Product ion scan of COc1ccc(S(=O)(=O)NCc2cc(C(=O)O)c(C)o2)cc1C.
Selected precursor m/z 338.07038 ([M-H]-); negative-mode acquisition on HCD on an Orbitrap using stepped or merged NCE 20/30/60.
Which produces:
abundant (over 30%): [200.03809	121.05285	338.07040	137.02392	230.11815	81.02148	93.03408]
less abundant (5 to 30%): [185.01440	186.02245	215.09453	63.96196	185.02732	214.08673	200.07153	122.03686]
low abundance (up to 5%): [294.08046	108.04498	107.04976	106.04197	170.00367]
